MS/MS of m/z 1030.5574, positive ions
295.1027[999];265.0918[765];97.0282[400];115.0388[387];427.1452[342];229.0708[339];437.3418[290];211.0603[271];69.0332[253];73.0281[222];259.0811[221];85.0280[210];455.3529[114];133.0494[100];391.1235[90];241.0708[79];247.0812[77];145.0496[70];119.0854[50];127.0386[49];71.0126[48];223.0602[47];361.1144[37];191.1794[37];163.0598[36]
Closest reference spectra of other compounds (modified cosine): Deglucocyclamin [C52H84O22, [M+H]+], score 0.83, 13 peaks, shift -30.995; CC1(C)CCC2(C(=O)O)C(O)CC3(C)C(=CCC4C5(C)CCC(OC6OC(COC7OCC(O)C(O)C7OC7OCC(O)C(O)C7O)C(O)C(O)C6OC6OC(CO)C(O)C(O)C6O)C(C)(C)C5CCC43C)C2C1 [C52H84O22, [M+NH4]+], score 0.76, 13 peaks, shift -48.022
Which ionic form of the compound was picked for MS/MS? [M+NH4]+
Composition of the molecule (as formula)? C51H80O20
Label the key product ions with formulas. 295.1027 C11H19O9+; 265.0918 C10H17O8+; 229.0708 C10H13O6+; 115.0388 C5H7O3+; 97.0282 C5H5O2+
Best-matching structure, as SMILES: C12CC=C3C4C(C)C(=C)CCC4(C(=O)O)CCC3(C)C1(C)CCC1C(C)(C)C(OC3OC(COC4OCC(O)C(OC5OCC(O)C(O)C5O)C4O)C(OC4OCC(O)C(O)C4O)C(O)C3O)CCC12C
Instrument: Orbitrap ID-X
Collision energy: merged NCE 15/20/60
